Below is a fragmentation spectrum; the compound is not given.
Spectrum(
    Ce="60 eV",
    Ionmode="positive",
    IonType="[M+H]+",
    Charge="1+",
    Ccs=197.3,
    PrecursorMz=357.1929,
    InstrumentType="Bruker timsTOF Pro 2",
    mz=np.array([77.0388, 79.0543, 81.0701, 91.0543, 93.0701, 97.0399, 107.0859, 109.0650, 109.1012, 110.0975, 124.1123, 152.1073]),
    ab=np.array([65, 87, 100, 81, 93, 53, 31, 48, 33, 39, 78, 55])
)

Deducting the [M+H]+ adduct from the precursor gives 357.1929 - 1.0073 = 356.1856 Da.
Of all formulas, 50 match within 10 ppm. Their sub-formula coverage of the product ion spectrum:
C12H24N10OS +0.3 ppm, 95%
C16H25FN4O4 -1.0 ppm, 95%
C19H24N4O3 +2.2 ppm, 95%
C17H29N2O4P -2.4 ppm, 95%
Fragment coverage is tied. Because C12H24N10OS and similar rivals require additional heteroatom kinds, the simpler C19H24N4O3 is chosen (+2.2 ppm; RDBE 10).
Explained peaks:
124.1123 C8H14N+, loss of C11H11N3O3
93.0701 C7H9+, loss of C12H16N4O3
91.0543 C7H7+, loss of C12H18N4O3
81.0701 C6H9+, loss of C13H16N4O3
79.0543 C6H7+, loss of C13H18N4O3
Proposed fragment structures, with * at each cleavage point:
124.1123 *CC1CC2CCC(C1)N2
79.0543 *c1ccc(*)cc1
Formula C19H24N4O3 - structure Cc1noc(COc2ccc(NC(=O)CC3CC4CCC(C3)N4)cc2)n1.
